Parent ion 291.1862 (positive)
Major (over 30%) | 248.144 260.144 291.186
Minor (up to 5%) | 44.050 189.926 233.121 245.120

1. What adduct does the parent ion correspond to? [M+H]+
2. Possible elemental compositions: C20H22N2 (+2.2 ppm), C12H23F5N2 (+2.7 ppm), C10H20F2N8 (+3.5 ppm), C12H26N4O2S (+4.4 ppm); 7 CHNOPSFCl formulas within 5 ppm
3. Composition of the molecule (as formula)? C20H22N2
4. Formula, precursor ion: C20H23N2+
5. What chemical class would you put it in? Benzocycloheptapyridines
6. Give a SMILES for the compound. CN1CCC(=C2c3ccccc3CCc3cccnc32)CC1
7. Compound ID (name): Azatadine
8. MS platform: Orbitrap ID-X
9. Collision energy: NCE 20%
